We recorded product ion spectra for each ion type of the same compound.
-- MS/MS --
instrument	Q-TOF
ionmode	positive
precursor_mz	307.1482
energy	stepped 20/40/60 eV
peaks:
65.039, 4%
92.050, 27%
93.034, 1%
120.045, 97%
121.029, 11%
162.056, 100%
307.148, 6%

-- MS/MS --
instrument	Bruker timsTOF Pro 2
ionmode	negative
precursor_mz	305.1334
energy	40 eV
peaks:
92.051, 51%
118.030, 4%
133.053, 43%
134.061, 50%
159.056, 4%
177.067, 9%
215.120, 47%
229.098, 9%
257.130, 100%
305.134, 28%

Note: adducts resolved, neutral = 306.1409 from 307.1482 as [M+H]+; 306.1407 from 305.1334 as [M-H]-.
Molecular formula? C16H22N2O2S. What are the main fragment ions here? from the [M+H]+ precursor, 162.056 C9H8NO2+, 120.045 C7H6NO+, 92.050 C6H6N+, 65.039 C5H5+. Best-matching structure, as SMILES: CSC1CCCCC1NC(=O)c1ccc(NC(C)=O)cc1.
